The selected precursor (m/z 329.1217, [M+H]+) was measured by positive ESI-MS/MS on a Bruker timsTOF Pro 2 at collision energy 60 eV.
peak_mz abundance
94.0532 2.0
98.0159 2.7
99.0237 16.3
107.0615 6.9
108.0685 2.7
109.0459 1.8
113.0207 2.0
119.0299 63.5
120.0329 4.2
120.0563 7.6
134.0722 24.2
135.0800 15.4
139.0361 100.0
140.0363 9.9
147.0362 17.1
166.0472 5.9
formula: C17H14F2N4O
smiles: c1(-c2ccc(F)c(F)c2)nc(CN2CCc3cncnc3C2)co1
name: 2-(3,4-difluorophenyl)-4-({5H,6H,7H,8H-pyrido[3,4-d]pyrimidin-7-yl}methyl)-1,3-oxazole
